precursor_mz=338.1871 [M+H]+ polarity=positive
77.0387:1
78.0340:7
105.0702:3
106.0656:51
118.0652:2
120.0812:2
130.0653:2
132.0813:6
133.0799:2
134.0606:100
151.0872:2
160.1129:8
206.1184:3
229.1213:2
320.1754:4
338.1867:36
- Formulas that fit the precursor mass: C13H23N9S (+0.3 ppm), C20H23N3O2 (+2.4 ppm), C18H28NO3P (-2.5 ppm), C15H23F4N3O (+6.2 ppm), C17H27N3O2S (-7.6 ppm); 30 CHNOPSFCl formulas within 10 ppm
- Give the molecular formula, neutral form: C20H23N3O2
- Which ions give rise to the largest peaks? 320.1754 C20H22N3O+, 160.1129 C11H14N+, 134.0606 C8H8NO+, 132.0813 C9H10N+, 106.0656 C7H8N+, 105.0702 C8H9+, 78.0340 C5H4N+
- Which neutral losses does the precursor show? H2O (water) to 320.1754
- Proposed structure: O=C1NCCCN(C(=O)CCc2ccccn2)C1Cc1ccccc1
- Which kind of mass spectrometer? Bruker timsTOF Pro 2
- Energy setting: stepped 20/40/60 eV
- Collision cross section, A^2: 179.3
